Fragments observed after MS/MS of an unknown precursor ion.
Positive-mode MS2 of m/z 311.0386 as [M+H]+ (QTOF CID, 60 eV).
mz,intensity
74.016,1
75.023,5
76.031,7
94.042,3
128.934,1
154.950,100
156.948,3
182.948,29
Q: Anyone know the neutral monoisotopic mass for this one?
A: 310.0317
Q: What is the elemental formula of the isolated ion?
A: C13H16BrN2O2+
Q: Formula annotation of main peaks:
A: 154.950 C6H4Br+; 76.031 C6H4+; 75.023 C6H3+
Q: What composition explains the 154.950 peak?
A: C6H4Br+
Q: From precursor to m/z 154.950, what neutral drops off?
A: C7H12N2O2
Q: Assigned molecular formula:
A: C13H15BrN2O2
Q: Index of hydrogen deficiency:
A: 7
Q: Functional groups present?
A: amide; benzene ring; pyrrolidine; aryl bromide
Q: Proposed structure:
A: CC1CN(C(=O)c2ccccc2Br)CC1C(N)=O
